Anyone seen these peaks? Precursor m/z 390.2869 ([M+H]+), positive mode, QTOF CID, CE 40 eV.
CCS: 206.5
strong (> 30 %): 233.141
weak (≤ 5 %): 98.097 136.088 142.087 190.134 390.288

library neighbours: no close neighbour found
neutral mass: 389.2791
candidate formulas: C21H35N5O2 (+1.4 ppm), C21H43NOS2 (+2.6 ppm), C16H36ClN9 (+3.6 ppm), C19H34F3N5 (+7.7 ppm), C18H36F5N3 (-8.5 ppm); 14 CHNOPSFCl formulas within 10 ppm
formula: C21H35N5O2
fragments: 233.141 C12H17N4O+, 190.134 C11H16N3+
smiles: CCCOC1CCCN(C(=O)NC2CCN(c3cc(C)nc(C)n3)CC2)CC1
name: N-[1-(2,6-dimethylpyrimidin-4-yl)piperidin-4-yl]-4-propoxyazepane-1-carboxamide
